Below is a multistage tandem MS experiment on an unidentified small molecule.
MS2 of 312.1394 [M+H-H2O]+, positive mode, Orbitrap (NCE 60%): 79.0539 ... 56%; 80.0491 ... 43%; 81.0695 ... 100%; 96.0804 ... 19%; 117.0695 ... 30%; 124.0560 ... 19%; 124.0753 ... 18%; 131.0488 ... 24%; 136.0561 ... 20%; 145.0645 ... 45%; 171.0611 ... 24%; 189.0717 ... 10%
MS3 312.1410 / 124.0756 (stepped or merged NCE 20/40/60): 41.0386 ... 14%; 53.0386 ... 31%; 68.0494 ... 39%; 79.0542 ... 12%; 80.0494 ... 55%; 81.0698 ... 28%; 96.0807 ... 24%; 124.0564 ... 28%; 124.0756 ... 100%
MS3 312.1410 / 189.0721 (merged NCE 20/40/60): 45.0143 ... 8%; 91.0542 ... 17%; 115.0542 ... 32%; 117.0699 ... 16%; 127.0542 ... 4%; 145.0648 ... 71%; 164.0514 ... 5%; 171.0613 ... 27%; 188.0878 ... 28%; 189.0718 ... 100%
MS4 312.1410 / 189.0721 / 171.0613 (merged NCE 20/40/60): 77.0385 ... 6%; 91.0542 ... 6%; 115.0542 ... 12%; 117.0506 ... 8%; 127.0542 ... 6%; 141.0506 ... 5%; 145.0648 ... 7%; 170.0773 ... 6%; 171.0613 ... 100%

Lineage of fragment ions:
C17H19BNO4+, minus C10H9BO3 gives C7H10NO+
C17H19BNO4+, minus C7H9NO gives C10H10BO3+, minus H2O gives C10H8BO2+
Question: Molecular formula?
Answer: C17H20BNO5
Question: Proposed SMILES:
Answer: O=C(NC(Cc1coc2ccccc12)B(O)O)C1CC2CCC1O2
